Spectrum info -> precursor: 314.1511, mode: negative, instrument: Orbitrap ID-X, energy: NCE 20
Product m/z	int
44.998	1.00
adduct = [M+HCOO]-
formula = C16H19N3O
groups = amide, aniline nitrogen, nitrile, benzene ring, pyrrolidine
smiles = N#CC1(CC(=O)N2CCC(Nc3ccccc3)C2)CC1
name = 1-{2-oxo-2-[3-(phenylamino)pyrrolidin-1-yl]ethyl}cyclopropane-1-carbonitrile
